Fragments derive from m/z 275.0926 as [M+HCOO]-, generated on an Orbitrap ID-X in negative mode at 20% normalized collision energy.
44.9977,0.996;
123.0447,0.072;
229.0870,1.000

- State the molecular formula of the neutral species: C14H14O3
- Formula, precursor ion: C15H15O5-
- Library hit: Dihydroresveratrol
- Write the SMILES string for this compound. Oc1ccc(CCc2cc(O)cc(O)c2)cc1
